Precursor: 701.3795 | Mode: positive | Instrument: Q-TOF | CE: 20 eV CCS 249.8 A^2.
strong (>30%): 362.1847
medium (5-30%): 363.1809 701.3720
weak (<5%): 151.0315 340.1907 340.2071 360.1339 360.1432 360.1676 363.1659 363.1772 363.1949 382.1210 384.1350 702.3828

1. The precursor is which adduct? [2M+Na]+
2. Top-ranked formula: C20H25N3O2
